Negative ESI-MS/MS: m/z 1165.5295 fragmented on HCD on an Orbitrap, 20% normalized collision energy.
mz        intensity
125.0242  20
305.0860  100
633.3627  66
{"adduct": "[M+HCOO]-", "formula": "C53H84O25", "precursor_ion": "C54H85O27-", "fragments": "633.3627 C35H53O10-; 125.0242 C6H5O3-", "name": "Saponarioside G", "smiles": "C12(C)CCC(OC3OCC(O)C(O)C3O)C(C)(C(=O)O)C1CCC1(C)C2CC=C2C3CC(C)(C)CCC3(C(=O)OC3OC(COC4OC(CO)C(O)C(O)C4O)C(O)C(OC4OC(CO)C(O)C(O)C4O)C3O)C(O)CC21C", "reported_from": "Saponaria officinalis"}
